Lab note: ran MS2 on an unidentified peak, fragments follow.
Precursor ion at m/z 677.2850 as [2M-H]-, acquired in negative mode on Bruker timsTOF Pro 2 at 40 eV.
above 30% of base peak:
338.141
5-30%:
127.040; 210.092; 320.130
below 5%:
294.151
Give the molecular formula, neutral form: C20H21NO4. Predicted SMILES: O=C(CC(C)(C)C(=O)O)Nc1cccc(-c2ccc3c(c2)CCO3)c1.
